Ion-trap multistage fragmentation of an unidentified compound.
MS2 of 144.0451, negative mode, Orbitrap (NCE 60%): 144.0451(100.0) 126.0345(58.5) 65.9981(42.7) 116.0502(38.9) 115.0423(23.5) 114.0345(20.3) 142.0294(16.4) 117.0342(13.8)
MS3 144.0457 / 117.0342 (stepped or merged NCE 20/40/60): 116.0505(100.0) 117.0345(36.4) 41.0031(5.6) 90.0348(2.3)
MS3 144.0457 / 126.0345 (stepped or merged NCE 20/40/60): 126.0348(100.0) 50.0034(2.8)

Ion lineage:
C9H6NO-, minus CHN gives C8H5O-
C9H6NO-, minus H2O gives C9H4N-
{"adduct": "[M-H]-", "formula": "C9H7NO", "class": "Indoles", "smiles": "O=Cc1c[nH]c2ccccc12", "name": "INDOLE-3-CARBOXALDEHYDE", "reported_from": "Isatis tinctoria, Taraxacum mongolicum, among others"}
